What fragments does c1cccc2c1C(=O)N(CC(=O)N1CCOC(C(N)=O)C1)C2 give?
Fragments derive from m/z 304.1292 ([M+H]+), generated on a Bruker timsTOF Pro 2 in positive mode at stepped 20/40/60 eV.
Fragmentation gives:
HIGH, 30-100%: 146.0605
MID, 5-30%: 91.0547, 174.0556
LOW, 0-5%: 118.0656, 119.0494, 304.1299
